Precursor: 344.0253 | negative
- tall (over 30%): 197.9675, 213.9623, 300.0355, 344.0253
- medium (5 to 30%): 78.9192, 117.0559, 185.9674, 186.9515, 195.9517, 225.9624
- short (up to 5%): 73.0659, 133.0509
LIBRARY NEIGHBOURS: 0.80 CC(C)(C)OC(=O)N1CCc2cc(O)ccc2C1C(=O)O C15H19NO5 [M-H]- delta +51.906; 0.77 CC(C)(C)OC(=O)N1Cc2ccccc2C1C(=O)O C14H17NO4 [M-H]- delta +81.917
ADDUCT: [M-H]-
FORMULA: C12H16BrN3O4
SMILES: O=C(O)c1c(Br)nc2n1CCN(C(=O)OC(C)(C)C)C2
INSTRUMENT: Orbitrap ID-X
COLLISION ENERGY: NCE 15
